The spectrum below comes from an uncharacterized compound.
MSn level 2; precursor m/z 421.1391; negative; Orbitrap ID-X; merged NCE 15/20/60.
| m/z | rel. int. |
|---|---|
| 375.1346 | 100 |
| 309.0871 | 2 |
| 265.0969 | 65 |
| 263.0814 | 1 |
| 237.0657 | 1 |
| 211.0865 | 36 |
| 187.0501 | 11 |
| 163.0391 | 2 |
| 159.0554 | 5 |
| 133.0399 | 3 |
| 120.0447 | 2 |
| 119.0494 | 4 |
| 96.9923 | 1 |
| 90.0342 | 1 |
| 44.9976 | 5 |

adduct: [M+HCOO]-
formula: C22H20N2O4
groups: lactone; amide; benzene ring
smiles: O=C(Nc1cccc(NC(=O)C2C3CC4OC(=O)C2C4C3)c1)c1ccccc1
